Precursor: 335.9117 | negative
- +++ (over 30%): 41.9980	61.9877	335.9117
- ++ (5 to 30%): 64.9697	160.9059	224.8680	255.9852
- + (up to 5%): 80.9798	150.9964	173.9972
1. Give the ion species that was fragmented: [M-H]-
2. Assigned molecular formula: C8H8BrN3O3S2
3. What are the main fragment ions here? 255.9852 C8H6N3O3S2-; 224.8680 C4H2BrO2S2-; 160.9059 C4H2BrS-; 64.9697 HO2S-
4. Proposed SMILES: Cc1noc(CNS(=O)(=O)c2ccc(Br)s2)n1
5. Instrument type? Orbitrap ID-X
6. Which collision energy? NCE 20%
